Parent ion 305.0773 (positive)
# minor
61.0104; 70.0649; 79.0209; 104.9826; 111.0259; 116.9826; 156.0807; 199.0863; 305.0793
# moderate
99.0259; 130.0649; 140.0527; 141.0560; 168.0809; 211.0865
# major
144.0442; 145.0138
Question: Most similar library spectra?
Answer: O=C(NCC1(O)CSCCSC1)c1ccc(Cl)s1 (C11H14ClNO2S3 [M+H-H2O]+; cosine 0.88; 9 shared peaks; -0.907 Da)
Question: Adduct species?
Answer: [M+H-H2O]+
Question: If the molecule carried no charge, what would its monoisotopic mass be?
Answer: 322.0810
Question: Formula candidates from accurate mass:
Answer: C11H14F3N4O2P (-0.2 ppm), C15H18N2O2S2 (-1.2 ppm), C8H21ClFN4O2PS (+3.3 ppm), C11H21ClF2O4S (-3.5 ppm), C9H15ClN6O5 (+4.2 ppm); 44 CHNOPSFCl formulas within 5 ppm
Question: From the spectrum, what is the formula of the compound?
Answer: C15H18N2O2S2
Question: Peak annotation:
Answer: 211.0865 C13H11N2O+; 145.0138 C6H9S2+; 144.0442 C9H6NO+; 99.0259 C5H7S+; 70.0649 C4H8N+
Question: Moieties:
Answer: amide, alcohol, thioether, benzene ring, indole
Question: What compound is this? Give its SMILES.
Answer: O=C(NCC1(O)CSCCSC1)c1cc2ccccc2[nH]1
Question: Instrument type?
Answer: Orbitrap ID-X
Question: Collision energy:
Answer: NCE 30
